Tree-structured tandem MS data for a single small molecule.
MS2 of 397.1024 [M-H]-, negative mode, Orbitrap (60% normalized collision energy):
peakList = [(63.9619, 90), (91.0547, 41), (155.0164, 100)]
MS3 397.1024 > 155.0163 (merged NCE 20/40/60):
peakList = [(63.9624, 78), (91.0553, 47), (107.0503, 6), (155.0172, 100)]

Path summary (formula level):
C21H18FN2O3S- -(C14H11FN2O)-> C7H7O2S-
{"formula": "C21H19FN2O3S", "smiles": "Cc1ccc(S(=O)(=O)NN=Cc2ccc(OCc3ccccc3F)cc2)cc1"}
